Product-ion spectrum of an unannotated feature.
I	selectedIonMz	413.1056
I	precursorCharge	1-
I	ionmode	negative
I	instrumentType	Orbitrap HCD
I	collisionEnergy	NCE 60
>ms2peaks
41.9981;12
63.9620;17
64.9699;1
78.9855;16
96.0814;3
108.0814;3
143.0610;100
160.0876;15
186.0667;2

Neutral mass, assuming [M+Cl]-: 413.1056 - 34.9694 = 378.1362 Da.
Formula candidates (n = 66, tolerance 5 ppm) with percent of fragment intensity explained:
C17H22N4O4S +0.1 ppm, 100%
C10H22N10O2S2 -1.8 ppm, 99%
C12H23ClN8O2S +2.3 ppm, 99%
C11H23N8O3PS +2.8 ppm, 100%
C14H23FN4O5S -3.0 ppm, 99%
Equal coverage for C17H22N4O4S and C11H23N8O3PS in the MS/MS; the formula we report is C17H22N4O4S (+0.1 ppm, RDBE 9).
Breaking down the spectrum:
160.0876 C9H10N3-, loss of C8H12ClNO4S
108.0814 C7H10N-, loss of C10H12ClN3O4S
96.0814 C6H10N-, loss of C11H12ClN3O4S
78.9855 CH3O2S-, loss of C16H19ClN4O2
63.9620 O2S-, loss of C17H22ClN4O2
41.9981 CNO-, loss of C16H22ClN3O3S; cyanate
Candidate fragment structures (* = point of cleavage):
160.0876 *NC(C)c1nc2ccccc2[nH]1
The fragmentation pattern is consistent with CC(NC(=O)N1CCOC2(CCS(=O)(=O)C2)C1)c1nc2ccccc2[nH]1, formula C17H22N4O4S.
